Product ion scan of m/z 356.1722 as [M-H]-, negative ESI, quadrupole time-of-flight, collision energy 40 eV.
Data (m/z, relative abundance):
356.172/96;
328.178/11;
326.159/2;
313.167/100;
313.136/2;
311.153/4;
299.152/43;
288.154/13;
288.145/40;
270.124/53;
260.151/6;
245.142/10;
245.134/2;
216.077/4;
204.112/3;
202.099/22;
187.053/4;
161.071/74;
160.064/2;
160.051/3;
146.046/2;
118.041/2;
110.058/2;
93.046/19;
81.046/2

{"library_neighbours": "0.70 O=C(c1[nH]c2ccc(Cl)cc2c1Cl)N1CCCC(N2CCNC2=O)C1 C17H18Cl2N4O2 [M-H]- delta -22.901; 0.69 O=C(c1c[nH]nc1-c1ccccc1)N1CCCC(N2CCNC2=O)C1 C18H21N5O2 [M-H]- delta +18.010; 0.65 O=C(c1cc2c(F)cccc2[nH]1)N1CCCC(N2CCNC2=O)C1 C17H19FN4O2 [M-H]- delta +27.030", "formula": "C18H23N5O3", "fragments": "313.167 C17H21N4O2-; 270.124 C15H16N3O2-; 161.071 C9H9N2O-", "smiles": "O=C(Nc1cc(C(=O)N2CCCC(N3CCNC3=O)C2)ccn1)C1CC1", "name": "N-{4-[3-(2-oxoimidazolidin-1-yl)piperidine-1-carbonyl]pyridin-2-yl}cyclopropanecarboxamide"}
